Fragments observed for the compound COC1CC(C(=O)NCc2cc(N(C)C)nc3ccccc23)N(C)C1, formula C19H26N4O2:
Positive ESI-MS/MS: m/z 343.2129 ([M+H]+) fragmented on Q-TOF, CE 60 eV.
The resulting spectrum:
82.0656 100.0; 115.0547 7.3; 130.0645 7.6; 155.0612 12.6; 156.0680 14.1
157.0752 12.5; 158.0842 7.1; 169.0763 5.4; 171.0912 8.5; 172.0996 17.0
173.1075 34.5; 184.0858 8.3; 185.0967 14.5; 186.1167 12.5; 199.1098 6.5
200.1181 56.0
Collision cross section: 260.2
